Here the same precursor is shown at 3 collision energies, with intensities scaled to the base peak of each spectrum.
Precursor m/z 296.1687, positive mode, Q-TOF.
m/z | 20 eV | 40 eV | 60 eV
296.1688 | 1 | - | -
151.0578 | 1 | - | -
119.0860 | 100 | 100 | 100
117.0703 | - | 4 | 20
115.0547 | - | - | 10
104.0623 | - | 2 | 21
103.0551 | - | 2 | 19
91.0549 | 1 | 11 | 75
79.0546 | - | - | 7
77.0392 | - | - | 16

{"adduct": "[M+H]+", "fragments": "119.0860 C9H11+; 117.0703 C9H9+; 104.0623 C8H8+; 103.0551 C8H7+; 91.0549 C7H7+; 77.0392 C6H5+", "formula": "C16H25NO2S", "smiles": "c1cc(C)c(CS(=O)C(C)C(=O)NC(C)(C)C)cc1C"}
